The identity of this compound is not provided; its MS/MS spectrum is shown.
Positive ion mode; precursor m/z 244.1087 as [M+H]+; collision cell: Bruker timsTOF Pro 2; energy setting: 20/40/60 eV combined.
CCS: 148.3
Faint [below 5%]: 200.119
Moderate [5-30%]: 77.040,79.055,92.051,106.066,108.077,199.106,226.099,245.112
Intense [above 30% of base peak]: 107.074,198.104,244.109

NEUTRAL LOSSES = CH2O2 (formic acid (or H2O + CO)) to 198.104
FORMULA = C13H13N3O2
SMILES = Cc1cccc(CNc2cccc(C(=O)O)n2)n1
